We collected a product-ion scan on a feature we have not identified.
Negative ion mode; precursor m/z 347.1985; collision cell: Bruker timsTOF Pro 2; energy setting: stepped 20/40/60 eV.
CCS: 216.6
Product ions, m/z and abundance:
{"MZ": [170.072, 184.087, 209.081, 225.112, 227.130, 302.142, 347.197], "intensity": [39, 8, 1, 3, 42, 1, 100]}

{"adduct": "[M-H]-", "neutral_mass": "348.2062", "precursor_ion": "C20H23N6-", "formula": "C20H24N6", "smiles": "c1(-c2ccccc2)n[nH]c(C2CCN(Cc3cnn4c3CCC4)CC2)n1"}
